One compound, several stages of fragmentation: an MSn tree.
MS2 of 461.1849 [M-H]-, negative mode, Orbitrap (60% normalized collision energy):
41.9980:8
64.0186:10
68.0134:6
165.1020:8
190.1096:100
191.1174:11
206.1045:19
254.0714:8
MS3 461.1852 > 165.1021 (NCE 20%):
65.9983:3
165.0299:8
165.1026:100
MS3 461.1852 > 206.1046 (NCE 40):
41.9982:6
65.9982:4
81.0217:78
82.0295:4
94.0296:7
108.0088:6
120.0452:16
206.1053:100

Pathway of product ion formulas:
C22H29N4O5S- -(C13H16N2O4S)-> C9H13N2O-
Question: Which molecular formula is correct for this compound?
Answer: C22H30N4O5S
Question: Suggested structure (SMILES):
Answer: O=C(NCc1ccco1)C1CCCN(S(=O)(=O)c2c[nH]c(C(=O)N3CCCCCC3)c2)C1
Question: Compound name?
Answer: 1-{[5-(AZEPANE-1-CARBONYL)-1H-PYRROL-3-YL]SULFONYL}-N-[(FURAN-2-YL)METHYL]PIPERIDINE-3-CARBOXAMIDE
